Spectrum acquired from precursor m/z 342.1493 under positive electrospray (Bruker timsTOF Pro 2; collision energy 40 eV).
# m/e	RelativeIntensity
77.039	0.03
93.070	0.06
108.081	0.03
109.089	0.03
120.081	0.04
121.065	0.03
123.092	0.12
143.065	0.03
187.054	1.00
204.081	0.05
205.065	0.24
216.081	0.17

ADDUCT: [M+H]+
FORMULA: C15H23N3O4S
NAME: 6-{[1-methyl-2-(propan-2-yl)-1H-imidazol-4-yl]sulfonyl}-6-azaspiro[2.5]octane-1-carboxylic acid
SMILES: CC(C)c1nc(S(=O)(=O)N2CCC3(CC2)CC3C(=O)O)cn1C
